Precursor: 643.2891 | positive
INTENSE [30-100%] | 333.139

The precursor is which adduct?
[2M+Na]+
Anyone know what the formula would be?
C16H20F2N2O2
Which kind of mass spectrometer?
Bruker timsTOF Pro 2
Energy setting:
40 eV
CCS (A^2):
255.1
